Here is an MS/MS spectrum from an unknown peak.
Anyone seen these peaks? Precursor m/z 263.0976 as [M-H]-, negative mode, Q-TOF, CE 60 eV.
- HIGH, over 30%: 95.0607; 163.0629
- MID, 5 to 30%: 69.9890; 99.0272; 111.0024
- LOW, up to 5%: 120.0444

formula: C12H16N4OS
smiles: Cn1nc(C)cc1C(=O)Nc1nc(CCC)cs1
